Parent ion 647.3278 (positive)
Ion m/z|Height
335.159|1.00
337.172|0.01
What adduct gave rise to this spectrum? [2M+Na]+. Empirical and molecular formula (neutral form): C15H24N2O5. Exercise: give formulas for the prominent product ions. 335.159 C15H24N2NaO5+. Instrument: Bruker timsTOF Pro 2. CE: 60 eV. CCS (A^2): 245.3.
